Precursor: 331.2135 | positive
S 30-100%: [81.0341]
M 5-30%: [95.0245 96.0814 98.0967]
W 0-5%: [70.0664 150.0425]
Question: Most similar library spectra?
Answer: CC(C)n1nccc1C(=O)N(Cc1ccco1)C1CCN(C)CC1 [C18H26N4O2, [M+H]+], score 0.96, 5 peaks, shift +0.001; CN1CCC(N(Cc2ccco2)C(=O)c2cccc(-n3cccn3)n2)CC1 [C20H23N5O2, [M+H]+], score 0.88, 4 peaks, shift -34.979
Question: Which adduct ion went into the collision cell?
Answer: [M+H]+
Question: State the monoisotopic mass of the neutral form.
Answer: 330.2056
Question: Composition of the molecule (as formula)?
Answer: C18H26N4O2
Question: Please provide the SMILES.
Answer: CCCn1nccc1C(=O)N(Cc1ccco1)C1CCN(C)CC1
Question: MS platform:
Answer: Bruker timsTOF Pro 2
Question: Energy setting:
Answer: 60 eV
Question: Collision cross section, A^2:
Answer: 178.0
